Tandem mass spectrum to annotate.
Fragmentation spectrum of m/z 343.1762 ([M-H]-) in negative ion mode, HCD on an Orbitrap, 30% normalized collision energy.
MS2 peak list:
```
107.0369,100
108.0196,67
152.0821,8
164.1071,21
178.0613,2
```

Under [M-H]-, neutral M equals 343.1762 + 1.0073 = 344.1835 Da.
Elemental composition C18H24N4O3 (-4.0 ppm, RDBE 9), picked from 25 formulas within 5 ppm.
Key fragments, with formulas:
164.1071 C10H14NO-, loss of C8H9N3O2
152.0821 C7H10N3O-, loss of C11H13NO2
108.0196 C4H2N3O-, loss of C14H21NO2
Cleavage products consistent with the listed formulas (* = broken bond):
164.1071 *Nc1ccc(OCCCC)cc1
152.0821 *Nc1cnn(C2CCOC2)c1
108.0196 *C(=O)Nc1cnn(*)c1
Compound: CCCCOc1ccc(NC(=O)Nc2cnn(C3CCOC3)c2)cc1; Formula: C18H24N4O3
